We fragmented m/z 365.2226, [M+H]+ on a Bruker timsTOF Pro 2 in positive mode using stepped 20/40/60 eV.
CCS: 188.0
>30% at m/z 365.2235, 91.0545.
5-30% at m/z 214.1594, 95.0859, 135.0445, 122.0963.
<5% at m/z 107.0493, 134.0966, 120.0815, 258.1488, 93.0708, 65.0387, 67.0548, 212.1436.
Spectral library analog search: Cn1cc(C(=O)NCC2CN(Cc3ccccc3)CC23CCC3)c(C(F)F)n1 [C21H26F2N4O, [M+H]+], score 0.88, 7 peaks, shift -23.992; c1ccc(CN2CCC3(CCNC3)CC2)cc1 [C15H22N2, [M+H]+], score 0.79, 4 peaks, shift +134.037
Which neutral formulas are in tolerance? C23H28N2O2 (+0.7 ppm), C22H33ClO2 (-4.4 ppm), C20H32N2O2S (-8.6 ppm); 34 CHNOPSFCl formulas within 10 ppm
Provide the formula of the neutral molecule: C23H28N2O2
Fragmentation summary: 214.1594 C15H20N+, 135.0445 C8H7O2+, 122.0963 C8H12N+, 95.0859 C7H11+, 91.0545 C7H7+
Is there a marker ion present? 91.0545 = benzyl/tropylium
Best-matching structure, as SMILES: C1C2C(CCCC2NCc2ccc(C(=O)O)cc2)CN1Cc1ccccc1
